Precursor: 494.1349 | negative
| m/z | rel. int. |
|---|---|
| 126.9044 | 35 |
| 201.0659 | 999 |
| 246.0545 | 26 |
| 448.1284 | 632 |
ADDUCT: [M+HCOO]-
CANDIDATE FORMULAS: C22H19F4N3O3 (+1.0 ppm), C12H17F6N9O3 (+1.9 ppm), C11H22ClF6N7O3 (-2.2 ppm), C14H26F3N5O4S2 (-2.5 ppm), C17H20ClF4N7O (+2.9 ppm); 124 CHNOPSFCl formulas within 5 ppm
FORMULA: C22H19F4N3O3
FRAGMENTS: 448.1284 C22H18F4N3O3-
GROUPS: amide, methoxy, benzene ring, trifluoromethyl, aryl fluoride
SMILES: COc1ccc(-c2ccc(=O)n(CCCC(=O)Nc3ccc(F)c(C(F)(F)F)c3)n2)cc1
INSTRUMENT: Orbitrap ID-X
COLLISION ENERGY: 20% (normalized)
